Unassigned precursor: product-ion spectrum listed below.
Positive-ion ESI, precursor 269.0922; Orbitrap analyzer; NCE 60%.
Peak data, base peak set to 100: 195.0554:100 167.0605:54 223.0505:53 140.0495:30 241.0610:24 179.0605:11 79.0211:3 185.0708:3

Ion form [M+H]+; neutral M computed as 269.0922 - 1.0073 = 268.0849.
Formula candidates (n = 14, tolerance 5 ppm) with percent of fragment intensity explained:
C15H12N2O3 +0.5 ppm, 99%
C7H14ClFN6O2 -0.6 ppm, 64%
C7H13F5N2O3 +1.1 ppm, 68%
C7H16N4O5S +2.9 ppm, 21%
C9H13N6O2P +4.3 ppm, 79%
We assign C15H12N2O3, which fits the MS/MS peaks best (+0.5 ppm; RDBE = 11).
Assigned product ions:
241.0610 C13H9N2O3+, loss of ethylene (C2H4)
223.0505 C13H7N2O2+, loss of ethanol (C2H6O)
195.0554 C12H7N2O+, loss of C3H6O2
179.0605 C12H7N2+, loss of C3H6O3
167.0605 C11H7N2+, loss of C4H6O3
Substructures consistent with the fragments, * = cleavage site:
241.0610 *OC(=O)c1c[nH]c2c(ccc3cccnc32)c1=O
223.0505 *C(=O)c1c[nH]c2c(ccc3cccnc32)c1=O
195.0554 *c1c[nH]c2c(ccc3cccnc32)c1=O
The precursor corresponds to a C15H12N2O3 species with structure c1ccnc2c1ccc1c(=O)c(C(=O)OCC)c[nH]c12.
